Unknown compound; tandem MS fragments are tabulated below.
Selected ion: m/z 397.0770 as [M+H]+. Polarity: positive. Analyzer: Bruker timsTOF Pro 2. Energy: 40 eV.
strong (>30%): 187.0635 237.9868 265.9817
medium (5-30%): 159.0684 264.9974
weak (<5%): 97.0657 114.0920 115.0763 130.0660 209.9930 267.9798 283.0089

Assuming [M+H]+, what neutral mass results? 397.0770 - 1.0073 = 396.0697 Da.
Elemental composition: C17H21BrN2O4, +3.2 ppm, RDBE 8.
Formulas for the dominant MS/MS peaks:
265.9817 C11H9BrNO2+, loss of C6H13NO2
264.9974 C11H10BrN2O+, loss of C6H12O3
237.9868 C10H9BrNO+, loss of C7H13NO3
187.0635 C11H9NO2+, loss of C6H13BrNO2
159.0684 C10H9NO+, loss of C7H13BrNO3
The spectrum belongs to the C17H21BrN2O4 compound c1cccc(N2CCC(C(=O)NC(C)(C)CCC(=O)O)C2=O)c1Br.
